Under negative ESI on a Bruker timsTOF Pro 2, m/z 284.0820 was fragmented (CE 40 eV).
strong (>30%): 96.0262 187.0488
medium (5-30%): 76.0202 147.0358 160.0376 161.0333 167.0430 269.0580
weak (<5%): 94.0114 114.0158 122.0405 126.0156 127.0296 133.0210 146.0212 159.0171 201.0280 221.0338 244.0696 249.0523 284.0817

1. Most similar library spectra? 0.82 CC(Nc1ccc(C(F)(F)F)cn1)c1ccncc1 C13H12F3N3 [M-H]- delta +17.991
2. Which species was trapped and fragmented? [M-H]-
3. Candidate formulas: C13H11F4N3 (+1.3 ppm), C10H13ClFN7 (-4.3 ppm), C7H14ClF2N7O (-8.3 ppm); 30 CHNOPSFCl formulas within 10 ppm
4. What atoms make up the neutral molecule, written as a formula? C13H11F4N3
5. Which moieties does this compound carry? pyridine; trifluoromethyl; aryl fluoride
6. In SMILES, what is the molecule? CC(Nc1ccc(C(F)(F)F)cn1)c1cncc(F)c1
